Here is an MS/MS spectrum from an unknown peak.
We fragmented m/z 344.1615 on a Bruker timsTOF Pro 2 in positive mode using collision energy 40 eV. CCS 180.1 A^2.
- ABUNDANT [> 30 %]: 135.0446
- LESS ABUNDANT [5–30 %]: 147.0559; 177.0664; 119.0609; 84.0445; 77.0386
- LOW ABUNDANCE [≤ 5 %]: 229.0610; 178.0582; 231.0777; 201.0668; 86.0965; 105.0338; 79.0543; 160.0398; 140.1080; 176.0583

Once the [M+H]+ adduct is accounted for, M = 344.1615 - 1.0073 = 343.1542 Da.
There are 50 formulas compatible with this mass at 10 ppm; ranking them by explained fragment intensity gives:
C18H21N3O4 +3.0 ppm, 98%
C11H18FN9O3 +7.5 ppm, 96%
C13H22ClN7O2 +5.5 ppm, 94%
C12H22N7O3P +6.0 ppm, 94%
C11H21N9O2S +1.0 ppm, 93%
With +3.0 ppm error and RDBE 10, C18H21N3O4 fits the fragments better than the alternatives.
Subformula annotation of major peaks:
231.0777 C12H11N2O3+, loss of C6H11NO
229.0610 C12H9N2O3+, loss of C6H13NO
201.0668 C11H9N2O2+, loss of C7H13NO2
177.0664 C9H9N2O2+, loss of C9H13NO2
147.0559 C8H7N2O+, loss of C10H15NO3
135.0446 C8H7O2+, loss of C10H15N3O2; methylenedioxybenzyl or methoxybenzoyl
86.0965 C5H12N+, loss of C13H10N2O4
84.0445 C4H6NO+, loss of C14H16N2O3
77.0386 C6H5+, loss of C12H17N3O4; phenyl
Here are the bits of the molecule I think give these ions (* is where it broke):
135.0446 *Cc1ccc2c(c1)OCO2
86.0965 *CN(*)CC(C)C
84.0445 *C1CC(=O)N(*)C1
The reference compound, CC(C)CN1CC(c2nc(Cc3ccc4c(c3)OCO4)no2)CC1=O, has the formula C18H21N3O4.
